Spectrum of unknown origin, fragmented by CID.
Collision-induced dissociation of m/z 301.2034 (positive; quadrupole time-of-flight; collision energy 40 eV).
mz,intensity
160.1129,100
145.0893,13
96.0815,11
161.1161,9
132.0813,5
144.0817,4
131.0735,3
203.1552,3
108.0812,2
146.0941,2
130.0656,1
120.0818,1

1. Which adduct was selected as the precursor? [M+H]+
2. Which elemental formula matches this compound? C17H24N4O
3. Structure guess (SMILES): CCc1nnc(CN2CCC(Nc3cccc(C)c3)CC2)o1
4. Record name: 1-[(5-ethyl-1,3,4-oxadiazol-2-yl)methyl]-N-(3-methylphenyl)piperidin-4-amine
